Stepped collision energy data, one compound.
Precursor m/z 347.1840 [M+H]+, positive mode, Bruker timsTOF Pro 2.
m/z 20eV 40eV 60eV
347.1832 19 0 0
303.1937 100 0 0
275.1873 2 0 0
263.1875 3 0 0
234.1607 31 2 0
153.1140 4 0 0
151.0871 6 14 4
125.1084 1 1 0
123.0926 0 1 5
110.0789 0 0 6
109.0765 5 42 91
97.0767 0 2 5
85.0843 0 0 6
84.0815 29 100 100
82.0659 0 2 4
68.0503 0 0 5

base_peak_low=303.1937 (C15H23N6O+); base_peak_high=84.0815 (C5H10N+)
Question: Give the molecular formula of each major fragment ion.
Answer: 303.1937 C15H23N6O+, 234.1607 C13H20N3O+, 151.0871 C8H11N2O+, 109.0765 C6H9N2+, 84.0815 C5H10N+
Question: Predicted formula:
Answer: C16H22N6O3
Question: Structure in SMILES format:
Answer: Cc1nn(C)cc1CCC(=O)N1CCCC(n2cc(C(=O)O)nn2)C1
